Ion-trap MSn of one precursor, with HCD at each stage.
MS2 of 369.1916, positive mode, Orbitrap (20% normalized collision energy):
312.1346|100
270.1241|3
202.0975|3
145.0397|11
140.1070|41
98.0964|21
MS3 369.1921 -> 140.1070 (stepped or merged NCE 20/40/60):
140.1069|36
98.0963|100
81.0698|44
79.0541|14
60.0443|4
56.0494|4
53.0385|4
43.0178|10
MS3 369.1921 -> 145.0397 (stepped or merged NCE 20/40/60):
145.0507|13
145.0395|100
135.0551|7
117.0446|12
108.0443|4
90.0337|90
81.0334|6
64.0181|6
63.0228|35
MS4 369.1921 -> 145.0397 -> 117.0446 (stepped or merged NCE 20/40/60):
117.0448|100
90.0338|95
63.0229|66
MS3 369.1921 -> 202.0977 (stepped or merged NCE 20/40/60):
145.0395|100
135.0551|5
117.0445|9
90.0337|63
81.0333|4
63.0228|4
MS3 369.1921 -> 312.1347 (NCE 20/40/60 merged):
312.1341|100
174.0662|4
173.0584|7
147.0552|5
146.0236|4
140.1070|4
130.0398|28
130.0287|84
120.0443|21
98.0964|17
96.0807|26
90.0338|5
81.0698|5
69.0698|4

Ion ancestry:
C20H25N4O3+ -(C12H11N3O2)-> C8H14NO+
C20H25N4O3+ -(C12H20N2O2)-> C8H5N2O+ -(CO)-> C7H5N2+
C20H25N4O3+ -(C9H13NO2)-> C11H12N3O+
C20H25N4O3+ -(C3H7N)-> C17H18N3O3+
{"adduct": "[M+H]+", "formula": "C20H24N4O3", "smiles": "CC(=O)NC(c1nc(-c2ccc(C(=O)NC3CC3)cc2)no1)C1CCCC1", "name": "4-{5-[cyclopentyl(acetamido)methyl]-1,2,4-oxadiazol-3-yl}-N-cyclopropylbenzamide"}
